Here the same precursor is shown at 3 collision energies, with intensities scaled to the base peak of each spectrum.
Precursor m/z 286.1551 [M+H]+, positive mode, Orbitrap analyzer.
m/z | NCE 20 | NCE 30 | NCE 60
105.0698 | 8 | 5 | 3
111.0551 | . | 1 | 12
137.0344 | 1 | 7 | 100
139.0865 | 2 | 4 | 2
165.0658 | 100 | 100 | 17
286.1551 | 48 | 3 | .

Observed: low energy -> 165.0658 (C8H9N2O2+) base peak; high energy -> 137.0344 (C6H5N2O2+) base peak.
FORMULA	C16H19N3O2
SMILES	CCn1cc(NC(=O)NC(C)c2ccccc2)ccc1=O
